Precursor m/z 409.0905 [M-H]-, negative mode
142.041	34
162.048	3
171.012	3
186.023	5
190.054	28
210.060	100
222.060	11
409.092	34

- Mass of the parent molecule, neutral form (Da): 410.0973
- Formula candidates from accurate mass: C16H16F2N6O3S (+1.2 ppm), C11H24Cl2N4O8 (+1.6 ppm), C20H18ClF3N2O2 (-7.6 ppm), C14H24FN4O3PS2 (-8.2 ppm); 236 CHNOPSFCl formulas within 10 ppm
- Assigned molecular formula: C16H16F2N6O3S
- For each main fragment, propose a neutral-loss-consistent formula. 222.060 C9H6F2N5-; 210.060 C8H6F2N5-
- What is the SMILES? COc1ccc(S(=O)(=O)N2CC(Nc3ccc4nnc(C(F)F)n4n3)C2)cc1
- MS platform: Bruker timsTOF Pro 2
- Collision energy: 20 eV
- Collision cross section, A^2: 188.2
